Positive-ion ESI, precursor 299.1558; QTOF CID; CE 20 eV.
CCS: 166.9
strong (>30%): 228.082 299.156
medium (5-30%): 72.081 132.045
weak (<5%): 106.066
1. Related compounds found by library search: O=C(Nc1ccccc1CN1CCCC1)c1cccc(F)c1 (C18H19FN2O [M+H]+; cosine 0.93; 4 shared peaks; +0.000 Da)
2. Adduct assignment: [M+H]+
3. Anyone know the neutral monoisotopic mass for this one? 298.1481
4. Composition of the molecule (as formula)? C18H19FN2O
5. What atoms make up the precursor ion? C18H20FN2O+
6. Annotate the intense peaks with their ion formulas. 228.082 C14H11FNO+; 132.045 C8H6NO+; 72.081 C4H10N+
7. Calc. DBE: 10
8. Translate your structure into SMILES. O=C(Nc1ccccc1CN1CCCC1)c1ccccc1F
